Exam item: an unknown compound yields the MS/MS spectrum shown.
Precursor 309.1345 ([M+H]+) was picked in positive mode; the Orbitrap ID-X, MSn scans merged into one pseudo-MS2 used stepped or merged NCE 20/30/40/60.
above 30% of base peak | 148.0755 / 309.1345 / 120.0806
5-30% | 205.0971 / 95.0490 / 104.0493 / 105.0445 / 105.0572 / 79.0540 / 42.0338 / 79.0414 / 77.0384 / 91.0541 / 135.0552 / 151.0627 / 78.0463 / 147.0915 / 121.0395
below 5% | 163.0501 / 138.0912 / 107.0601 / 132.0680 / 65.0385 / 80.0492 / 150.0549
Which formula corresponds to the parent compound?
C17H16N4O2
Give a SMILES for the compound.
CN(C)c1cccc(C(=O)Nc2cc(-c3cccnc3)no2)c1
Q: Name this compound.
3-(DIMETHYLAMINO)-N-[3-(PYRIDIN-3-YL)-1,2-OXAZOL-5-YL]BENZAMIDE
